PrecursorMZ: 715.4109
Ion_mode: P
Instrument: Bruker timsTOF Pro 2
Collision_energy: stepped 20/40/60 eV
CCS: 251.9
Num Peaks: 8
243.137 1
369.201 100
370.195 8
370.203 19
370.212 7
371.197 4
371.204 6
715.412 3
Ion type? [2M+Na]+
Formula: C17H26N6O2
In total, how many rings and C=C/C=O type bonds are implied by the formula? 8
What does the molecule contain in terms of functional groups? amide, pyrazole
What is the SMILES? CCn1nc(C)c(CC(=O)N(C)CC2OCCC2c2ncn[nH]2)c1C
